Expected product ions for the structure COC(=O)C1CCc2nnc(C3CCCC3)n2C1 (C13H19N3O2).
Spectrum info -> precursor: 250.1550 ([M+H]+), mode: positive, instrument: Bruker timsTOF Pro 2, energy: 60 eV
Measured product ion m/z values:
strong (>30%): 190.1340 162.1024 151.1112 150.1030 148.0874 134.0717 122.0719 96.0810 95.0606 78.0341 69.0701
medium (5-30%): 160.0870
CCS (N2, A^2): 155.9
